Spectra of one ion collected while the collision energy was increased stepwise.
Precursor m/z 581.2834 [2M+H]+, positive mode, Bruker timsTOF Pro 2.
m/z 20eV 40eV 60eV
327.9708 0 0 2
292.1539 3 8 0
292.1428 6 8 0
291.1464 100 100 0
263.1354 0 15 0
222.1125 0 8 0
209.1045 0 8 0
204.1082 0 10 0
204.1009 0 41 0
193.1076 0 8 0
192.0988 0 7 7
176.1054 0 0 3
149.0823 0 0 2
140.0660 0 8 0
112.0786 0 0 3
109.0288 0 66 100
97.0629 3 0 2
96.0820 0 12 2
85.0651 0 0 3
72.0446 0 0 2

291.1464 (C14H19N4O3+) dominates at low energy and 109.0288 (C6H5O2+) at high energy.
{"fragments": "291.1464 C14H19N4O3+; 204.1009 C12H14NO2+; 109.0288 C6H5O2+; 96.0820 C6H10N+", "formula": "C14H18N4O3", "smiles": "Cc1ccoc1C(=O)N1CCCC(O)(Cn2ccnn2)C1"}
